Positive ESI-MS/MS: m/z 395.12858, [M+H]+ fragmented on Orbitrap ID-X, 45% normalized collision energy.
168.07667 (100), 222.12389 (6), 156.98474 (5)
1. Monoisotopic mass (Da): 394.1208
2. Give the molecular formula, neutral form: C18H20ClFN4O3
3. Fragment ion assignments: 222.12389 C11H16N3O2+, 168.07667 C7H10N3O2+, 156.98474 C7H3ClFO+
4. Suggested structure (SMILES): Cn1cc(N2CCC(NC(=O)c3cc(F)cc(Cl)c3)CC2)c(=O)n(C)c1=O
